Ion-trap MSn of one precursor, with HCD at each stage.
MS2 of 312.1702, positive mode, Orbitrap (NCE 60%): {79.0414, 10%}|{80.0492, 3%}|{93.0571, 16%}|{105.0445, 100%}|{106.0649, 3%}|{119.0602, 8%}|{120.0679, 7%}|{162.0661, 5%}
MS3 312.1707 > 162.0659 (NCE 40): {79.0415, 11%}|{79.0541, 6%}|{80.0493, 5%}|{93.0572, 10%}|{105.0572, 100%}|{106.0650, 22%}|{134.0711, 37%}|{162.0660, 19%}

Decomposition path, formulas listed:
C18H22N3O2+ -(C10H14O)-> C8H8N3O+
Adduct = [M+H]+
Formula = C18H21N3O2
Smiles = CC(C)(C)c1ccccc1OCC(=O)NN=Cc1ccncc1
Name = 2-(2-tert-butylphenoxy)-N'-(4-pyridinylmethylene)acetohydrazide
